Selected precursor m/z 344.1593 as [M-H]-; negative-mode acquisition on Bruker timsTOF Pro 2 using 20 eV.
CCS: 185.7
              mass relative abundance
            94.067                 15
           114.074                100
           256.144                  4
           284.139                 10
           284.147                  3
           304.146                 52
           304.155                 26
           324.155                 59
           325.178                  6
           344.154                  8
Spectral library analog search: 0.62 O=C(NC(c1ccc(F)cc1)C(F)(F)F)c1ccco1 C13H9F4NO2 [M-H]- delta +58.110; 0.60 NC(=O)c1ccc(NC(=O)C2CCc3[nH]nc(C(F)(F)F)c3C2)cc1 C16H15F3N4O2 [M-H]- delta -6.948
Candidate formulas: C16H22F3N3O2 (+0.5 ppm), C13H23F4N3O3 (-2.8 ppm), C15H24FN3O5 (-9.9 ppm); 45 CHNOPSFCl formulas within 10 ppm
Formula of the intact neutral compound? C16H22F3N3O2
Precursor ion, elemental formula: C16H21F3N3O2-
What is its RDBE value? 6
Propose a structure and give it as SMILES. CCC(CNC(=O)c1cncc(N2CCOCC2)c1)CC(F)(F)F
Identify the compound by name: N-(2-ethyl-4,4,4-trifluorobutyl)-5-(morpholin-4-yl)pyridine-3-carboxamide
